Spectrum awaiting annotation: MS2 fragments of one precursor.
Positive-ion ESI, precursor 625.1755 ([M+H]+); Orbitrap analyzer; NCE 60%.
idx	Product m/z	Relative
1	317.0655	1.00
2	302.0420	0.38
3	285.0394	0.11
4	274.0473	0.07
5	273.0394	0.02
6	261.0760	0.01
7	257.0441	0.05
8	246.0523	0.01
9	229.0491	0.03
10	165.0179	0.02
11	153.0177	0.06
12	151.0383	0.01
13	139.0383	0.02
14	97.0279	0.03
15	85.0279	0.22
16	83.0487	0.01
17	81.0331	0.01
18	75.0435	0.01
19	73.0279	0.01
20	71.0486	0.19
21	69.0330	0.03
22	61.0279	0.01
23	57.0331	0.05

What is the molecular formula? C28H32O16
What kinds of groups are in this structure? phenol; alcohol; methoxy; glycoside; benzene ring
Structure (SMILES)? COc1cc(-c2oc3cc(O)cc(O)c3c(=O)c2OC2OC(COC3OC(C)C(O)C(O)C3O)C(O)C(O)C2O)ccc1O
